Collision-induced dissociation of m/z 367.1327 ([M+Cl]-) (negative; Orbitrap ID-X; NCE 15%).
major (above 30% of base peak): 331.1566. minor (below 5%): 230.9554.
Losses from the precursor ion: ClH (hydrogen chloride) to 331.1566. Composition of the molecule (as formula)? C20H20N4O. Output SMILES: Cc1ccc2oc(N3CCC(c4nc5ccccc5[nH]4)CC3)nc2c1.
